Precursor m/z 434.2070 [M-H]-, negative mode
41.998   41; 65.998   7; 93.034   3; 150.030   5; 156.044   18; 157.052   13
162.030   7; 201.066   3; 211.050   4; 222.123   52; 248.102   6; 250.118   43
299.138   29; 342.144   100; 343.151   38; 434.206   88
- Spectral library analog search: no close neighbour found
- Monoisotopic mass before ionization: 435.2158
- Which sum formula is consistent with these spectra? C25H29N3O4
- Structure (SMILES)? C(CCN1CC2=C(C1=O)C(c1ccc(OCc3ccccc3)cc1)NC(=O)N2)OC(C)C
- MS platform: Orbitrap ID-X, MSn scans merged into one pseudo-MS2
- Energy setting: NCE 20/30/40/60 merged
